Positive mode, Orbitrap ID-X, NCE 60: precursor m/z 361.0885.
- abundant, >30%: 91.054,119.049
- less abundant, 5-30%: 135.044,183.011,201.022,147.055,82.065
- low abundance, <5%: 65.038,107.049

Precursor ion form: [M+H]+. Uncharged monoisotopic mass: 360.0814. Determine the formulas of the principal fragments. 183.011 C8H7O3S+, 119.049 C8H7O+, 91.054 C7H7+, 82.065 C5H8N+, 65.038 C5H5+. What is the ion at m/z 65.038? C5H5+. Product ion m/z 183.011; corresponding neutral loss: C6H14N2O2S. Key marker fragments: 91.054 = benzyl/tropylium. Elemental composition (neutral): C14H20N2O5S2. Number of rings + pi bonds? 6. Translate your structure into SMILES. CNS(=O)(=O)C1CCN(S(=O)(=O)c2cccc3c2OCC3)CC1.
